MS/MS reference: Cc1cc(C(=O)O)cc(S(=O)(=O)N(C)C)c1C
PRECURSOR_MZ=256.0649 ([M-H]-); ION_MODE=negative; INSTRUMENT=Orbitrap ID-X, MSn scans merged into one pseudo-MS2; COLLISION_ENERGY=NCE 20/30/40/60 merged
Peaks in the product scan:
Mz = np.array([63.9622, 64.9700, 108.0125, 168.0247, 169.0325, 212.0747, 256.0643])
rel = np.array([100, 48, 76, 3, 6, 18, 20])
ion = ["O2S-", "HO2S-", "C2H6NO2S-", "C8H8O2S-", "C8H9O2S-", "C10H14NO2S-", "C11H14NO4S-"]
